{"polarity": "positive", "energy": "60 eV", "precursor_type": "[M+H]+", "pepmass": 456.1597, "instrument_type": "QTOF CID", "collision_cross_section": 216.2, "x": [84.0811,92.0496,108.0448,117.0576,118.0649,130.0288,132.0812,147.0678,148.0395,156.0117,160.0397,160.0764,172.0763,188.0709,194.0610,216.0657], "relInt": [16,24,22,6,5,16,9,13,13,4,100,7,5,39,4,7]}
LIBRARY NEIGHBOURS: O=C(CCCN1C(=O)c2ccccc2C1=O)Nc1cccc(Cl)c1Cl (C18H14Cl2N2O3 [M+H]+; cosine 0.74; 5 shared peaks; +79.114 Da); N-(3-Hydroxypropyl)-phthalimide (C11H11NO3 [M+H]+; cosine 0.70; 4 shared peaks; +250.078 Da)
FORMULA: C23H25N3O5S
FRAGMENTS: 188.0709 C11H10NO2+; 160.0397 C9H6NO2+; 92.0496 C6H6N+
DIAGNOSTIC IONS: 84.0811 = tetrahydropyridinium (piperidine type)
RDBE: 13
SMILES: O=C(CCCN1C(=O)c2ccccc2C1=O)Nc1ccc(S(=O)(=O)N2CCCCC2)cc1
NAME: 4-(1,3-dioxo-2,3-dihydro-1H-isoindol-2-yl)-N-[4-(piperidine-1-sulfonyl)phenyl]butanamide
